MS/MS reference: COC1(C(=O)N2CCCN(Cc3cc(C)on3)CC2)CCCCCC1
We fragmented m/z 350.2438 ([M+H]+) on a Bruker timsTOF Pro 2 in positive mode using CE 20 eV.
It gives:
95.087[3] [C7H11+]  123.081[6] [C8H11O+]  127.113[33] [C8H15O+]  180.139[5] [C11H18NO+]  194.130[2] [C10H16N3O+]  196.146[23] [C10H18N3O+]  235.181[5] [C14H23N2O+]  290.223[11] [C17H28N3O+]  318.218[100] [C18H28N3O2+]  350.245[36] [C19H32N3O3+].
Collision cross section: 185.2
